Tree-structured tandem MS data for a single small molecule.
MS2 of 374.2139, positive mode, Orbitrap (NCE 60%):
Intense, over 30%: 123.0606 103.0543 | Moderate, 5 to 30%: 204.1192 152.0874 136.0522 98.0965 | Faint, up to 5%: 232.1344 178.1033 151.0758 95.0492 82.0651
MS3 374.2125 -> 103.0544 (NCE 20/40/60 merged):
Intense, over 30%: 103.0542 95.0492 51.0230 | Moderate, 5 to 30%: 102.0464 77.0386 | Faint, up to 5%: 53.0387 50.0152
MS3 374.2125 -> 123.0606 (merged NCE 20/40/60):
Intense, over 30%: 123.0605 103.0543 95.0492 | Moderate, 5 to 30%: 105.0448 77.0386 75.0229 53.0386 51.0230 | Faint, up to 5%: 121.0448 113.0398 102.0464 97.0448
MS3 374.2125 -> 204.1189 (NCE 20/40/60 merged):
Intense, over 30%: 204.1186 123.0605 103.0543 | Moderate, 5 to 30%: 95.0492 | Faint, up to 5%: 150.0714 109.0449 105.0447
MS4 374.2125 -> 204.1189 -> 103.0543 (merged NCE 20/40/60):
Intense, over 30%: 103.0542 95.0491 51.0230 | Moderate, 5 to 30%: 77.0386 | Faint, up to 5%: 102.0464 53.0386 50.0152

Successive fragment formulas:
C22H29FNO3+ -(C14H22FNO3)-> C8H7+
C22H29FNO3+ -(C14H21NO3)-> C8H8F+
C22H29FNO3+ -(C9H14O3)-> C13H15FN+ -(C5H8FN)-> C8H7+
Ionization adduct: [M+H]+. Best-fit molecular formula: C22H28FNO3. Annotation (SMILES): COc1cccc(C(O)C2CCN(CCc3ccc(F)cc3)CC2)c1OC. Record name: Volinanserin.
